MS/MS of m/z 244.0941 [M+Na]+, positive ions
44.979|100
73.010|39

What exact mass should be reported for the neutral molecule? 221.1052
Elemental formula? C12H15NO3
Instrument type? Orbitrap ID-X
Collision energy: 60% (normalized)
